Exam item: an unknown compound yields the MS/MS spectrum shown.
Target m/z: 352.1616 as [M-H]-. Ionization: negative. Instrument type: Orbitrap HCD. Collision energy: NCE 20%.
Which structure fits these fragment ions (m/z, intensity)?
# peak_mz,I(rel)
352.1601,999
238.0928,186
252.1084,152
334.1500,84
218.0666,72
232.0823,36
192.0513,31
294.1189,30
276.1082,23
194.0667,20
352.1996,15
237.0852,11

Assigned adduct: [M-H]-. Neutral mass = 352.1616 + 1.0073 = 353.1689 Da.
My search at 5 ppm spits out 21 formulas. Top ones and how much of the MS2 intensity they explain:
C15H31NO4S2 -1.6 ppm, 98%
C15H26ClF2N3O2 +2.0 ppm, 87%
C15H23N5O5 -3.0 ppm, 100%
On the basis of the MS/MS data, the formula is C15H23N5O5 (-3.0 ppm; 7 rings and double bonds).
Assign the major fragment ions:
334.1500 C15H20N5O4-, loss of water (H2O)
252.1084 C10H14N5O3-, loss of C5H8O2
238.0928 C9H12N5O3-, loss of C6H10O2
232.0823 C10H10N5O2-, loss of C5H12O3
218.0666 C9H8N5O2-, loss of C6H14O3
192.0513 C7H6N5O2-, loss of C8H16O3
Product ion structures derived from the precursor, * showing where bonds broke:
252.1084 *Cn1c(NCC(C)O)nc2c1c(=O)[nH]c(=O)n2C
238.0928 *n1c(NCC(C)O)nc2c1c(=O)[nH]c(=O)n2C
232.0823 *Cn1c(NCC(*)C)nc2c1c(=O)[nH]c(=O)n2C
218.0666 *C(C)CNc1nc2c(c(=O)[nH]c(=O)n2C)n1*
Final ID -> C(Nc1nc2c(c(=O)[nH]c(=O)n2C)n1CC(O)COCC=C)C(C)O | C15H23N5O5
